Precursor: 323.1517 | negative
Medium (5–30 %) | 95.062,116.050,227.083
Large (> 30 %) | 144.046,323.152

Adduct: [M-H]-
Formula: C18H20N4O2
Fragments: 227.083 C13H11N2O2-; 144.046 C9H6NO-; 116.050 C8H6N-; 95.062 C5H7N2-
Smiles: Cc1cc(C)n(CC(C)NC(=O)c2cc3ccccc3c(=O)[nH]2)n1
Instrument: Bruker timsTOF Pro 2
Collision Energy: 20/40/60 eV combined
Ccs: 185.7
